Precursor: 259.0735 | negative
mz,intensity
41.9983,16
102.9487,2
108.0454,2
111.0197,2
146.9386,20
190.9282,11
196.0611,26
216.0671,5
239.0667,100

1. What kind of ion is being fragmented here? [M-H]-
2. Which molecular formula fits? C10H13FN2O5
3. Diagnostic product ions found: 41.9983 = cyanate
4. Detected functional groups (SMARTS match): alcohol; pyrimidine
5. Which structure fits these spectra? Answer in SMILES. C1(n2ccc(=O)[nH]c2=O)OC(CO)C(O)C1(C)F
6. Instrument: Orbitrap ID-X
7. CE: 15% (normalized)
